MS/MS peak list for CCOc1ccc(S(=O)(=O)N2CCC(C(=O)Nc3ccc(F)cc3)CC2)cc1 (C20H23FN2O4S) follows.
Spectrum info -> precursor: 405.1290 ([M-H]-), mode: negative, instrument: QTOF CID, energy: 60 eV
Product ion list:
79.957   13 "O3S-" | 107.037   82 | 110.042   33 "C6H5FN-" | 141.993   5 | 155.987   57 | 170.999   59 "C6H5NO3S-" | 200.039   100 "C8H10NO3S-" | 344.066   3 "C17H13FN2O3S-"
